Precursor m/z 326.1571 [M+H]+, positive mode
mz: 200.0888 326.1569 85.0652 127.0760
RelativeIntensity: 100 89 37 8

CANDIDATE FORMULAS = C17H21F2NO3 (+2.7 ppm), C11H24ClN5O4 (-5.7 ppm), C11H22F2N5O2P (+5.9 ppm), C14H25F2NO3S (-7.7 ppm), C12H24FN3O4S (+8.2 ppm); 32 CHNOPSFCl formulas within 10 ppm
FORMULA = C17H21F2NO3
GROUPS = amide; benzene ring
SMILES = O=C(CC1CCCCO1)N1CCCc2cc(OC(F)F)ccc21
INSTRUMENT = Bruker timsTOF Pro 2
COLLISION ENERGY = 20 eV
CCS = 175.7
